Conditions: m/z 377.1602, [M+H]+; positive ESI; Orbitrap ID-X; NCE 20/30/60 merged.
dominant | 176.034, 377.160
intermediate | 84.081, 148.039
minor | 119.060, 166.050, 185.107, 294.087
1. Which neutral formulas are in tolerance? C13H24N6O5S (+0.1 ppm), C15H21N8O2P (+1.1 ppm), C21H20N4O3 (-1.6 ppm), C21H23ClF2N2 (+3.0 ppm), C19H19F3N4O (+4.9 ppm); 54 CHNOPSFCl formulas within 5 ppm
2. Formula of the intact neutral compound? C21H20N4O3
3. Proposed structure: O=C1COc2ccc(C(=O)N3CCCCC3c3nc4ccccc4[nH]3)cc2N1
